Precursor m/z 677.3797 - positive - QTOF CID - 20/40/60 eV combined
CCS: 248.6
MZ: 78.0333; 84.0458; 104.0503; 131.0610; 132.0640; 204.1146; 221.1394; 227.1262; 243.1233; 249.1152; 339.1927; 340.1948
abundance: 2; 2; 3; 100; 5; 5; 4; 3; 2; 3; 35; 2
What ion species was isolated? [2M+H]+. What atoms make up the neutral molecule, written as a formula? C18H22N6O. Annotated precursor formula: C36H45N12O2+. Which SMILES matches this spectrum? CCn1nccc1C1NC(=O)CCC1NCc1cnn2ccccc12.
